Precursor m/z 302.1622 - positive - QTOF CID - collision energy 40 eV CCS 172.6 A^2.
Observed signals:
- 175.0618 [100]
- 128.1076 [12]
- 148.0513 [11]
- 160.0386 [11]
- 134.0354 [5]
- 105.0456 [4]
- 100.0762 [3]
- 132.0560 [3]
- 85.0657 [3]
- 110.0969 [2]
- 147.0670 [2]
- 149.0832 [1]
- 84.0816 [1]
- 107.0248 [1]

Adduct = [M+H]+
Formula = C15H19N5O2
Smiles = Cc1cc2nccc(NC(=O)N3CCOCC4(CC4)C3)n2n1
